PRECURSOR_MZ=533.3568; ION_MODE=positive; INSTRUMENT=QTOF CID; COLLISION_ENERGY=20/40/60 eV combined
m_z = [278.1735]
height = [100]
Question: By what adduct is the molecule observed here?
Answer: [2M+Na]+
Question: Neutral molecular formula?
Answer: C14H25NO3
Question: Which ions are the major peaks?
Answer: 278.1735 C14H25NNaO3+
